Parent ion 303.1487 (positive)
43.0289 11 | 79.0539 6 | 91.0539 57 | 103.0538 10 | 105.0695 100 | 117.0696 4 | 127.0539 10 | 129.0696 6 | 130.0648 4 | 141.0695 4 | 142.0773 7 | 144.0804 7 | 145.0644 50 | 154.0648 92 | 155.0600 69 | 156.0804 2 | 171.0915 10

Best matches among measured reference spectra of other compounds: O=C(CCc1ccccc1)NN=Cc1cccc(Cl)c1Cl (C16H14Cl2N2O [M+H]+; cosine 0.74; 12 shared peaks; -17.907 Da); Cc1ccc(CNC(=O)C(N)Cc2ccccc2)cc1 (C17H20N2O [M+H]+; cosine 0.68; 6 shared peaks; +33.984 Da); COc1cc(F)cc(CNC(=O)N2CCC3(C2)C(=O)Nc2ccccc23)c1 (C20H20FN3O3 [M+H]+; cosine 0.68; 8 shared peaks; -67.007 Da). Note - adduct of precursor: [M+H]+. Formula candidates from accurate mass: C20H18N2O (-1.6 ppm), C14H23ClF4 (-3.4 ppm), C9H20F2N4O5 (+4.1 ppm); 15 CHNOPSFCl formulas within 5 ppm. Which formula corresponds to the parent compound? C20H18N2O. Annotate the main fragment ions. 155.0600 C10H7N2+; 154.0648 C11H8N+; 105.0695 C8H9+; 91.0539 C7H7+; 43.0289 CH3N2+. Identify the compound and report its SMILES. O=C(CCc1ccccc1)NN=Cc1cccc2ccccc12. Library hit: N'-(1-naphthylmethylene)-3-phenylpropanohydrazide. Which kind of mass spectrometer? Orbitrap ID-X. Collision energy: NCE 60.
